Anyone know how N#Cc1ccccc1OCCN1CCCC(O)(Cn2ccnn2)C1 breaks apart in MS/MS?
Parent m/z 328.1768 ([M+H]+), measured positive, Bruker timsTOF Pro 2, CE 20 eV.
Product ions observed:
LARGE [above 30% of base peak]: 328.178 [C17H22N5O2+] 241.134 [C15H17N2O+]. MEDIUM [5-30%]: 259.145 [C15H19N2O2+] 229.133 [C14H17N2O+]. SMALL [below 5%]: 140.108 [C8H14NO+] 189.104 [C11H13N2O+] 175.087 [C10H11N2O+] 146.060 [C9H8NO+].
Ion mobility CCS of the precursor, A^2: 174.1
